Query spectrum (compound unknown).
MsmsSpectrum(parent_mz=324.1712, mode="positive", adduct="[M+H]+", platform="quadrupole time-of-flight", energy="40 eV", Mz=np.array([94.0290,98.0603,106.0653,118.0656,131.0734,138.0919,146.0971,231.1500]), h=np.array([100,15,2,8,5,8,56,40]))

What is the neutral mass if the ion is [M+H]+? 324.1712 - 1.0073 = 323.1639 Da.
Q: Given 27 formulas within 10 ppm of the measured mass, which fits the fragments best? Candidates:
C19H21N3O2 +1.7 ppm, 100%
C16H22FN3O3 -1.8 ppm, 100%
C12H18FN9O +6.5 ppm, 100%
Parsimony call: C19H21N3O2 (+1.7 ppm, RDBE 11) beats C16H22FN3O3, which covers the fragments equally but needs more heteroatom kinds.
With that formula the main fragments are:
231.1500 C14H19N2O+, loss of C5H3NO
146.0971 C10H12N+, loss of C9H10N2O2
138.0919 C8H12NO+, loss of C11H10N2O
131.0734 C9H9N+, loss of C10H13N2O2
118.0656 C8H8N+, loss of C11H14N2O2
98.0603 C5H8NO+, loss of C14H14N2O
94.0290 C5H4NO+, loss of C14H18N2O
Substructures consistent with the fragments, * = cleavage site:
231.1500 *N1CC(CCN2CCCC2=O)c2ccccc21
146.0971 *CCC1CN(*)c2ccccc21
138.0919 *CC(*)CCN1CCCC1=O
131.0734 *CC1CN(*)c2ccccc21
This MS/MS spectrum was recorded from O=C1CCCN1CCC1CN(C(=O)c2cc[nH]c2)c2ccccc21, which has the formula C19H21N3O2.
